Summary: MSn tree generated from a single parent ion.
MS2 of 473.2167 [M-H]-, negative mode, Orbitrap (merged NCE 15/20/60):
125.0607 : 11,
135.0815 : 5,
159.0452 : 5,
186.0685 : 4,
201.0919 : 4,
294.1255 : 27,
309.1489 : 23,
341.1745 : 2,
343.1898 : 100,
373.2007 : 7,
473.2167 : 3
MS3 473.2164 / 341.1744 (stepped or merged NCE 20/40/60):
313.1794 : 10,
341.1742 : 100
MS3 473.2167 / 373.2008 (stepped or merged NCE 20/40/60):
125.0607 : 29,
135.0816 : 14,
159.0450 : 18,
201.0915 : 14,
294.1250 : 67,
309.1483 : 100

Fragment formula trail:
C26H33O8-, minus C5H8O4 gives C21H25O4-
C26H33O8-, minus C4H4O3 gives C22H29O5-
{"formula": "C26H34O8", "smiles": "CC1CC2C(C(O)CC3(C)C2CCC3(O)C(=O)COC(=O)CCC(=O)O)C2(C)C=CC(=O)C=C12", "name": "Methylprednisolone hemisuccinate"}
